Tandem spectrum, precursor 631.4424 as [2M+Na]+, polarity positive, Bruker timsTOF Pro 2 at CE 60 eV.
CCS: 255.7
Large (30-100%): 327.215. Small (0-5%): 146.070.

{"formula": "C17H28N4O", "fragments": "327.215 C17H28N4NaO+, 146.070 C6H9N3Na+", "groups": "urea", "smiles": "CC(C)CC1(CNC(=O)N(C)Cc2cnccn2)CCCC1"}
